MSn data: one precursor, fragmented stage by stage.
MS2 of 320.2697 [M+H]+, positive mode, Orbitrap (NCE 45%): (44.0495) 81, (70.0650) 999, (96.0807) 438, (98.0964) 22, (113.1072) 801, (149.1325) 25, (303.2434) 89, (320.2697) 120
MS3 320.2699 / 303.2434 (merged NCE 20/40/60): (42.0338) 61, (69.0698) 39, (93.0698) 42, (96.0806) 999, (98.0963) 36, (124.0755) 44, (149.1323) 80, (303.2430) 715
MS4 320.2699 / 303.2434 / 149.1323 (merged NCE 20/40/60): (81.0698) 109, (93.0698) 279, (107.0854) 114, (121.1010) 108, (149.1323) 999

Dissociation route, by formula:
C19H34N3O+, minus H3N gives C19H31N2O+, minus C8H14N2O gives C11H17+
1. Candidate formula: C19H33N3O
2. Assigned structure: C(=O)(CN1CCC(N)CC1)N(C)CC12CC3CC(CC(C3)C1)C2
